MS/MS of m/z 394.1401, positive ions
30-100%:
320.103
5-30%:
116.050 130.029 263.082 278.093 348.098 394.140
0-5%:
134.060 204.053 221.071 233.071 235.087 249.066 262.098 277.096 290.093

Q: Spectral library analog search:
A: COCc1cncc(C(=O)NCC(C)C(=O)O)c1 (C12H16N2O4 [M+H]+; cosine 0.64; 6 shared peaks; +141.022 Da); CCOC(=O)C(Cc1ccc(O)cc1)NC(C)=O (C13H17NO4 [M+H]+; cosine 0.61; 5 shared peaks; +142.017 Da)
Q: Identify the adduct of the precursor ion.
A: [M+H]+
Q: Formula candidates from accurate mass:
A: C21H19N3O5 (+0.9 ppm), C18H26ClF2NO2S (-3.2 ppm), C15H20N7O4P (+3.5 ppm), C15H21F2N3O7 (-4.9 ppm); 67 CHNOPSFCl formulas within 5 ppm
Q: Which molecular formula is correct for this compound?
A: C21H19N3O5
Q: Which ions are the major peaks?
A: 348.098 C19H14N3O4+, 320.103 C18H14N3O3+, 130.029 C8H4NO+
Q: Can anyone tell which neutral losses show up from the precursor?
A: C2H6O (ethanol) to 348.098
Q: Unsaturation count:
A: 14
Q: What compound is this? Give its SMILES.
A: CCOC(=O)Cn1nc(-c2ccc3c(c2)N(C)C(=O)CO3)c2ccccc2c1=O
Q: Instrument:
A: Orbitrap ID-X
Q: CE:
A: stepped or merged NCE 20/30/60
